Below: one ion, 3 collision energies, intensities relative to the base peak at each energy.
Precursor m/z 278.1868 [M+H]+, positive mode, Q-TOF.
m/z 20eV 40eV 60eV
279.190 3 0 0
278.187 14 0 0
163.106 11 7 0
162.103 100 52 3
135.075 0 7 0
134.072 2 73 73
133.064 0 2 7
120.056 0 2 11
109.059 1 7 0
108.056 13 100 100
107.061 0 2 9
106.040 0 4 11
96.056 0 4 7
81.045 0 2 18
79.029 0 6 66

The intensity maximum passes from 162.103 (C9H12N3+) at low energy to 108.056 (C5H6N3+) at high energy.
fragments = 162.103 C9H12N3+, 134.072 C7H8N3+, 120.056 C6H6N3+, 108.056 C5H6N3+, 106.040 C5H4N3+, 81.045 C4H5N2+, 79.029 C4H3N2+
formula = C15H23N3O2
smiles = c1cnc(N2CCC(OCC3CCCCO3)CC2)nc1
